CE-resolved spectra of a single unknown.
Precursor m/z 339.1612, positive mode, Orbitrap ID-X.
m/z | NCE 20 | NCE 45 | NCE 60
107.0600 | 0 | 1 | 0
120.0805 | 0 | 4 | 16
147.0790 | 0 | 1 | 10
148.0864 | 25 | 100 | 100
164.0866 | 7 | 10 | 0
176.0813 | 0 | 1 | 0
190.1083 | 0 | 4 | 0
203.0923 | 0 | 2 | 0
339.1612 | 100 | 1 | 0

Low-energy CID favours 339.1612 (C19H20FN4O+), whereas high-energy CID favours 148.0864 (C8H10N3+).
Ion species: [M+H]+. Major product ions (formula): 148.0864 C8H10N3+, 147.0790 C8H9N3+. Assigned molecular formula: C19H19FN4O. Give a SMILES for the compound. Cc1cc(C(=O)N2CCc3cc(F)cc(C)c3C2)c2c(C)[nH]nc2n1.
